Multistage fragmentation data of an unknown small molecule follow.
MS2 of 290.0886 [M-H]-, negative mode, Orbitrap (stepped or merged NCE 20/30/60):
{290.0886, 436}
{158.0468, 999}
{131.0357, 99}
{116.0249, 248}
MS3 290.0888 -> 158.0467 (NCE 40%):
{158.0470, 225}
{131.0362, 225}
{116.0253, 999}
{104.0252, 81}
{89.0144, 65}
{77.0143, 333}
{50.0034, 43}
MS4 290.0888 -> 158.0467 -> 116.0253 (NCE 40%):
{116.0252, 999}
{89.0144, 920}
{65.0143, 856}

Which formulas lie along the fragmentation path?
C12H12N5O4- -(C5H8O4)-> C7H4N5- -(CH2N2)-> C6H2N3-
Which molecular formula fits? C12H13N5O4
Inferred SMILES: Nc1ncnc2c1c(C#N)cn2C1OC(CO)C(O)C1O
Can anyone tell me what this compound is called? Toyocamycin
